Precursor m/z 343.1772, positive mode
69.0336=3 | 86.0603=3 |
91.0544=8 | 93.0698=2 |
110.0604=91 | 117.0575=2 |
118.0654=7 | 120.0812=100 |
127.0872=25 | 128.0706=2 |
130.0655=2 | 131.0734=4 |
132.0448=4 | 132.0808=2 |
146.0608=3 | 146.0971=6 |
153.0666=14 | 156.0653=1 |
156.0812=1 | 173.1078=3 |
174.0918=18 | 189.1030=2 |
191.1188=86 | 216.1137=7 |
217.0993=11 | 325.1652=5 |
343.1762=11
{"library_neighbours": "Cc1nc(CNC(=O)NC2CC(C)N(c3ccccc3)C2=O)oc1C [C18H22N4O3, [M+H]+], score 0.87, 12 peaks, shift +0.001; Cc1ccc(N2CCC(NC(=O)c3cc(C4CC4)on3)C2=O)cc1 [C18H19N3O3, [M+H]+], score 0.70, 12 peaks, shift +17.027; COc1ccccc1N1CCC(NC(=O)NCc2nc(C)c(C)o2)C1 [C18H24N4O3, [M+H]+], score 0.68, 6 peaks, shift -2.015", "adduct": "[M+H]+", "candidate_formulas": "C13H25F3N4OS (-0.6 ppm), C18H22N4O3 (+2.1 ppm), C18H25ClF2N2 (+7.3 ppm); 47 CHNOPSFCl formulas within 10 ppm", "formula": "C18H22N4O3", "fragments": "191.1188 C11H15N2O+; 120.0812 C8H10N+; 110.0604 C6H8NO+", "smiles": "Cc1nc(CNC(=O)NC2CCN(c3ccc(C)cc3)C2=O)oc1C", "instrument": "Bruker timsTOF Pro 2", "collision_energy": "20/40/60 eV combined", "ccs": "179.8"}
